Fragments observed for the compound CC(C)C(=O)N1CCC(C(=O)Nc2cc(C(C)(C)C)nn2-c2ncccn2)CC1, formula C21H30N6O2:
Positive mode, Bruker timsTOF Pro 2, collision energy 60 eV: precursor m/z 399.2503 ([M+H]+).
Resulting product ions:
218.141:100(C11H16N5+)  112.077:71(C6H10NO+)  162.079:58(C7H8N5+)  84.082:49(C5H10N+)  203.117:36(C12H15N2O+)  202.110:27(C10H12N5+)  94.066:13(C6H8N+)  145.052:11(C7H5N4+)  188.094:10(C9H10N5+)  190.135:7(C11H16N3+)  140.118:3(C7H14N3+)  175.086:3(C10H11N2O+)  134.072:2(C7H8N3+)  117.046:2(C7H5N2+)  216.150:2(C13H18N3+)  96.057:2.
Collision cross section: 197.1
